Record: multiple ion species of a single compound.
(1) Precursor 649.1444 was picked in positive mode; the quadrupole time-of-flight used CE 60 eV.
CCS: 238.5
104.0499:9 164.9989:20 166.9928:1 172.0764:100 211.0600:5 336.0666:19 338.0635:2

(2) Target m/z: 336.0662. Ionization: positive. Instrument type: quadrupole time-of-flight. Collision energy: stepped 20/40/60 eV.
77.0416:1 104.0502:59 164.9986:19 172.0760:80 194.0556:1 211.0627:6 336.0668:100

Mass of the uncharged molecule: 313.0776 from 649.1444 as [2M+Na]+, 313.0770 from 336.0662 as [M+Na]+.
Formula	C17H15NO3S
Fragments	from the [2M+Na]+ precursor, 336.0666 C17H15NNaO3S+, 164.9989 C6H6NaO2S+
Smiles	Cc1oc(-c2ccccc2)nc1CS(=O)(=O)c1ccccc1
